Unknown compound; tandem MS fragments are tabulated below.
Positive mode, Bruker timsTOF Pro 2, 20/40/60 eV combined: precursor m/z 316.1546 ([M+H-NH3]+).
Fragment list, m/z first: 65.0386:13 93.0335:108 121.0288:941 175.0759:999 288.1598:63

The [M+H-NH3]+ assignment implies a neutral mass of 316.1546 + 16.0193 = 332.1739 Da.
Mass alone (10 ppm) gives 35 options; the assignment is C18H24N2O4, error +0.8 ppm, RDBE 8.
So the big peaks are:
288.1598 C17H22NO3+, loss of carbon monoxide (CO)
175.0759 C11H11O2+, loss of C7H11NO2
121.0288 C7H5O2+, loss of C11H17NO2
93.0335 C6H5O+, loss of C12H17NO3
Explained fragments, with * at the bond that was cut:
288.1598 *C1(COC)CCCN1C(=O)c1ccc(OC2CCC2)cc1
175.0759 *C(=O)c1ccc(OC2CCC2)cc1
121.0288 *Oc1ccc(C(*)=O)cc1
93.0335 *Oc1ccc(*)cc1
All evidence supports C18H24N2O4 with the connectivity COCC1(C(N)=O)CCCN1C(=O)c1ccc(OC2CCC2)cc1.
